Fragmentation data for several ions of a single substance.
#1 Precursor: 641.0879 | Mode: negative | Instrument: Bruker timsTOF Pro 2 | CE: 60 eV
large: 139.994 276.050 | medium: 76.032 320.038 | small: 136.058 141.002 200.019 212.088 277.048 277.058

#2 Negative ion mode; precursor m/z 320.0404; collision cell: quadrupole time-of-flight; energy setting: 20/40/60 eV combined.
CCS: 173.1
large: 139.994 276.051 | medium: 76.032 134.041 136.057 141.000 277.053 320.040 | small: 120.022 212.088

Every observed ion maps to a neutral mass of 321.0476 from 641.0879 as [2M-H]-, 321.0477 from 320.0404 as [M-H]-.
FORMULA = C15H12FNO4S
FRAGMENTS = from the [M-H]- precursor, 276.051 C14H11FNO2S-; 139.994 C6H4O2S-; 136.057 C8H7FN-; 134.041 C8H5FN-; 76.032 C6H4-
SMILES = O=C(O)c1ccc(S(=O)(=O)N2CCc3ccc(F)cc32)cc1
NAME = 4-[(6-fluoro-2,3-dihydro-1H-indol-1-yl)sulfonyl]benzoic acid
